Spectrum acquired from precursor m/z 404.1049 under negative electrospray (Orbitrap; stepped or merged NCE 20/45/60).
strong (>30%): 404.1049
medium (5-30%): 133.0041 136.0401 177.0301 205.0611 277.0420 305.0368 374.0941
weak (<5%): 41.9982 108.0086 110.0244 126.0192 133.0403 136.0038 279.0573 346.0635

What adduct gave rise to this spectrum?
[M-H]-
Anyone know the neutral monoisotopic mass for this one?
405.1136
Deduce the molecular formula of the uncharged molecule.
C19H17F2N3O5
Diagnostic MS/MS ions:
41.9982 = cyanate
What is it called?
Cabotegravir
Annotated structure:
C(=O)(NCc1ccc(F)cc1F)c1cn2c(c(O)c1=O)C(=O)N1C(C)COC1C2
